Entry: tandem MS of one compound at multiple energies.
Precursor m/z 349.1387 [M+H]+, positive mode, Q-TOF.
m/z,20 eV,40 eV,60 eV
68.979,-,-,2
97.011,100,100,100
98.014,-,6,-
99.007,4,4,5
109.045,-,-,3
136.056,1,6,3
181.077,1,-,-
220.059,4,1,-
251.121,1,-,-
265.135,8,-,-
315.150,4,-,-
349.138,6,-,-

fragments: 97.011 C5H5S+
formula: C18H21FN2O2S
smiles: O=C(CN(Cc1cccs1)c1ccc(F)cc1)NC1CCOCC1
